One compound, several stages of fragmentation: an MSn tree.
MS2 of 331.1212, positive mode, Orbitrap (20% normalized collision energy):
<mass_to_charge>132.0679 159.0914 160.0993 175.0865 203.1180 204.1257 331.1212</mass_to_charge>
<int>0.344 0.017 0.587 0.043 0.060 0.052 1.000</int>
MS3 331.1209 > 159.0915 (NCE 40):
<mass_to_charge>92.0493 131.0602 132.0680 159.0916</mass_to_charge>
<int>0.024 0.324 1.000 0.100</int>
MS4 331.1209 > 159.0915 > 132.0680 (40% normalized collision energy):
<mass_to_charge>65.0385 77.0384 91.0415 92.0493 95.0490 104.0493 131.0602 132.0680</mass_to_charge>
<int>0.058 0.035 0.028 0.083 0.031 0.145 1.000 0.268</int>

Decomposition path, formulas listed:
C18H20ClN2O2+ -(C8H9ClO2)-> C10H11N2+ -(C2H3)-> C8H8N2+
Question: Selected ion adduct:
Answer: [M+H]+
Question: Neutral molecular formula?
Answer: C18H19ClN2O2
Question: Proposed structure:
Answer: c1cccc2c1nc(COc1ccc(Cl)cc1)n2CCOCC
